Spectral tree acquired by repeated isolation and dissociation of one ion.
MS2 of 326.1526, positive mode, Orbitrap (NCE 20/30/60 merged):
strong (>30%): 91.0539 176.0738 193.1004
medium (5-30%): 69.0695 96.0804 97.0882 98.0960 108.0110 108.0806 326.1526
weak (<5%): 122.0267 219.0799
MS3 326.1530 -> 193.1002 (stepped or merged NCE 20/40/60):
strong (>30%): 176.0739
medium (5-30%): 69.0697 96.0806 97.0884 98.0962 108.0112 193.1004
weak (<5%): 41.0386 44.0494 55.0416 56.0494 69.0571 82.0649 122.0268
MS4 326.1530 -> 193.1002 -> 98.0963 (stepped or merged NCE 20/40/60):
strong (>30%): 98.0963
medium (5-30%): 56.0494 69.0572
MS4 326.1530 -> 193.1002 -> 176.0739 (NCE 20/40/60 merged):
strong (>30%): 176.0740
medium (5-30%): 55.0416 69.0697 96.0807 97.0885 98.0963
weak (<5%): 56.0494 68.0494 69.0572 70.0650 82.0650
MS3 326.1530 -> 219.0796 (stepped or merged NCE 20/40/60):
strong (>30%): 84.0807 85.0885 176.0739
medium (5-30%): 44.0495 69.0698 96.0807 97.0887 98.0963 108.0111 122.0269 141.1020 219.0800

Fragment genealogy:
C15H24N3O3S+ -(C8H7NO)-> C7H17N2O2S+ -(CH5NO2S)-> C6H12N+
C15H24N3O3S+ -(C8H7NO)-> C7H17N2O2S+ -(H3N)-> C7H14NO2S+
C15H24N3O3S+ -(C7H9N)-> C8H15N2O3S+
1. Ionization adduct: [M+H]+
2. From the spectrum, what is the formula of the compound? C15H23N3O3S
3. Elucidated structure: CS(=O)(=O)N1CCC(CNC(=O)NCc2ccccc2)CC1
